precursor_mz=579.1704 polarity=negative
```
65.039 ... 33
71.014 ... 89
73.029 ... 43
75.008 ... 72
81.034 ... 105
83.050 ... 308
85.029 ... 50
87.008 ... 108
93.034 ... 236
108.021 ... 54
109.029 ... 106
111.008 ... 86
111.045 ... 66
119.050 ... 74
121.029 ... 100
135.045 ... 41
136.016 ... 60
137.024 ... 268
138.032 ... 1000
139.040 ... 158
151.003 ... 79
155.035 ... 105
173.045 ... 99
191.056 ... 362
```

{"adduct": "[M-H]-", "candidate_formulas": "C19H28Cl2F6N10 (-0.5 ppm), C23H33F5O9S (+2.0 ppm), C27H32O14 (-2.6 ppm), C26H33ClN4O7S (+3.2 ppm), C35H30ClFN2OS (+4.4 ppm); 379 CHNOPSFCl formulas within 5 ppm", "formula": "C27H32O14", "fragments": "191.056 C7H11O6-, 138.032 C7H6O3-, 83.050 C5H7O-", "rdbe": "12", "class": "Organooxygen compounds / Carbohydrates and carbohydrate conjugates", "smiles": "O=C(OCC1OC(Oc2ccc(O)cc2COC(=O)C2(O)C(O)CCC(O)C2O)C(O)C(O)C1O)c1ccccc1", "instrument": "Orbitrap ID-X", "collision_energy": "60% (normalized)"}
